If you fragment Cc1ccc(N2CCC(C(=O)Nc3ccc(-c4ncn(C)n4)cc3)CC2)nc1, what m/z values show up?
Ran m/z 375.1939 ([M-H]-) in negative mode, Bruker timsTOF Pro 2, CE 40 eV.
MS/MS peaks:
strong (>30%): 158.060 173.084 [C9H9N4-]
medium (5-30%): 107.062 [C6H7N2-] 185.046 [C9H5N4O-] 201.103 [C12H13N2O-] 375.194 [C21H23N6O-]
weak (<5%): 118.067 [C8H8N-] 131.048
CCS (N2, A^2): 221.0
